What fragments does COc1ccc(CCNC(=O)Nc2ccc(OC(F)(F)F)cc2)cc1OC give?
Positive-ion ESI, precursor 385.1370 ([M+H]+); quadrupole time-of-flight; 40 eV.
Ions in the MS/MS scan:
105.070 | 8 <C8H9+>; 133.065 | 7 <C9H9O+>; 134.073 | 8 <C9H10O+>; 135.080 | 5 <C9H11O+>; 138.068 | 5; 150.068 | 35; 165.092 | 100; 178.048 | 11 <C7H7F3NO+>
